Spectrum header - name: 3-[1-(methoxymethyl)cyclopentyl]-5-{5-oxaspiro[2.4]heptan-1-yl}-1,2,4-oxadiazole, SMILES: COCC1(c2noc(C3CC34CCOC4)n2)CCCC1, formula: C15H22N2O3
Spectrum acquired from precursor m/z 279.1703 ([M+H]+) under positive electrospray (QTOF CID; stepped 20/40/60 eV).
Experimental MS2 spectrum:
ms2 = [(123.092,100,"C7H11N2+"),(279.171,94,"C15H23N2O3+"),(81.071,54,"C6H9+"),(177.103,35,"C10H13N2O+"),(155.119,30,"C8H15N2O+"),(247.145,29,"C14H19N2O2+"),(209.129,29,"C11H17N2O2+"),(79.055,28,"C6H7+")]
